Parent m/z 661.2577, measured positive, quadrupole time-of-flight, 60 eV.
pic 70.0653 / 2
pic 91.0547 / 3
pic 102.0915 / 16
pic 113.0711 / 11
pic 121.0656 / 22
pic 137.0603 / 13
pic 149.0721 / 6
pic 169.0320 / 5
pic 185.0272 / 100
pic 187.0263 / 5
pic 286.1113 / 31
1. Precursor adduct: [2M+H]+
2. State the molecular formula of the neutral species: C14H22N2O5S
3. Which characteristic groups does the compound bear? amide; methoxy; sulfonamide; benzene ring
4. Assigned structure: COCCN(C(C)C(N)=O)S(=O)(=O)c1ccc(OC)c(C)c1
